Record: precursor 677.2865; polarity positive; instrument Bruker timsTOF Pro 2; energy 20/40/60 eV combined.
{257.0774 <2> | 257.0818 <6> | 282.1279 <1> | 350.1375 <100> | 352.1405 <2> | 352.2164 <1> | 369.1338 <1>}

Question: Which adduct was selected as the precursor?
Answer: [2M+Na]+
Question: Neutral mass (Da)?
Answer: 327.1484
Question: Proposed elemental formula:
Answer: C20H17N5
Question: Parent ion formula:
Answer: C40H34N10Na+
Question: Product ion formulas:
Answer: 350.1375 C20H17N5Na+
Question: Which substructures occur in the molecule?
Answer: nitrile; benzene ring; pyridine; imidazole
Question: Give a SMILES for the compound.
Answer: Cc1cc(NCCc2ccccn2)n2c(nc3ccccc32)c1C#N
